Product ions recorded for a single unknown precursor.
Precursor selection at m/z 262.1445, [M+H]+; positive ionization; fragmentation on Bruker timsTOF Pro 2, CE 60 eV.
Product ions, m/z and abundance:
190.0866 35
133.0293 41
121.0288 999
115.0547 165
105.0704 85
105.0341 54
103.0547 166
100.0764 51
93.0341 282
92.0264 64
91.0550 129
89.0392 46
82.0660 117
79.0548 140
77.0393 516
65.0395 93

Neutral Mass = 261.1365
Precursor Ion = C15H20NO3+
Fragments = 121.0288 C7H5O2+; 93.0341 C6H5O+; 77.0393 C6H5+
Diagnostic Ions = 105.0341 = benzoyl, 77.0393 = phenyl
Formula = C15H19NO3
Rdbe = 7
Groups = amide, alcohol, benzene ring, pyrrolidine
Smiles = C=CCOc1ccccc1C(=O)N1CCC(CO)C1
Name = {1-[2-(prop-2-en-1-yloxy)benzoyl]pyrrolidin-3-yl}methanol
